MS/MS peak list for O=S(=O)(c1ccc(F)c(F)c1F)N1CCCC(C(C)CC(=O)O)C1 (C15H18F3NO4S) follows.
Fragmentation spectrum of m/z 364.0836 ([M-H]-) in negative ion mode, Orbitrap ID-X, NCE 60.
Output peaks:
44.9977	11	CHO2-
63.9619	5	O2S-
64.9698	3	HO2S-
68.9952	7
77.9650	2	NO2S-
82.0093	4
109.0202	5	C2H7NO2S-
111.0047	3	C6HF2-
113.0203	15	C6H3F2-
129.0264	100
131.0108	18	C6H2F3-
135.0170	8
149.0325	3
176.9821	6
189.9774	2
